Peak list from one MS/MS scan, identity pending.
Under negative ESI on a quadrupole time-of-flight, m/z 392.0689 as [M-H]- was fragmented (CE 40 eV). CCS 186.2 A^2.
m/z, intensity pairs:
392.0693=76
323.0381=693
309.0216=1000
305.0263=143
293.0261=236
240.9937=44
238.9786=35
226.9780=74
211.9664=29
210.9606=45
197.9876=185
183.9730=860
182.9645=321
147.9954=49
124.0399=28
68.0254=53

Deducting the [M-H]- adduct from the precursor gives 392.0689 + 1.0073 = 393.0762 Da.
Mass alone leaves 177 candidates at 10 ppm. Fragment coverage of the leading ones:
C11H14F2N7O5P -0.1 ppm, 100%
C14H20ClN3O6S +0.1 ppm, 100%
C12H14ClF2N7O4 -0.5 ppm, 100%
C17H17Cl2N5O2 +0.6 ppm, 100%
Coverage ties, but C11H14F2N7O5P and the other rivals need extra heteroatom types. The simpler C17H17Cl2N5O2 is right (+0.6 ppm; RDBE 11).
Fragment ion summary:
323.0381 C15H13Cl2N2O2-, loss of C2H3N3
309.0216 C14H11Cl2N2O2-, loss of C3H5N3
293.0261 C14H11Cl2N2O-, loss of C3H5N3O
183.9730 C8H4Cl2N-, loss of C9H12N4O2
182.9645 C8H3Cl2N-, loss of C9H13N4O2
Matched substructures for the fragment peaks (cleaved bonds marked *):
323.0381 *CC1(O)CCCN(C(=O)c2cc3c(Cl)c(Cl)ccc3[nH]2)C1
309.0216 *C1(O)CCCN(C(=O)c2cc3c(Cl)c(Cl)ccc3[nH]2)C1
293.0261 *C1(*)CCCN(C(=O)c2cc3c(Cl)c(Cl)ccc3[nH]2)C1
183.9730 *c1cc2c(Cl)c(Cl)ccc2[nH]1
The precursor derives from 1-(4,5-dichloro-1H-indole-2-carbonyl)-3-[(1H-1,2,3-triazol-1-yl)methyl]piperidin-3-ol (C17H17Cl2N5O2), SMILES O=C(c1cc2c(Cl)c(Cl)ccc2[nH]1)N1CCCC(O)(Cn2ccnn2)C1.
